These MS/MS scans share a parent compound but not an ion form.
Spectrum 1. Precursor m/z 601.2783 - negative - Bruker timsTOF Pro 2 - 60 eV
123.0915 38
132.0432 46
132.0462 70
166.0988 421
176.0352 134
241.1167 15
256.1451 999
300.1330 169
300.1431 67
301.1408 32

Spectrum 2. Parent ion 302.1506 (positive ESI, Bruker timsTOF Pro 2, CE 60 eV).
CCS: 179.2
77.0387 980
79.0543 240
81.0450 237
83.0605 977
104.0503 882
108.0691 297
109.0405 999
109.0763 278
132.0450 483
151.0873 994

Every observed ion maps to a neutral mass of 301.1428 from 601.2783 as [2M-H]-; 301.1433 from 302.1506 as [M+H]+.
- What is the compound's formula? C16H19N3O3
- Fragment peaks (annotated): from the [2M-H]- precursor, 256.1451 C15H18N3O-; 176.0352 C9H6NO3-; 166.0988 C8H12N3O-; 132.0462 C8H6NO-; 123.0915 C7H11N2-
- Structure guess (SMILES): Cc1ccc(NC(=O)c2cc(C(C)C)nn2C)cc1C(=O)O
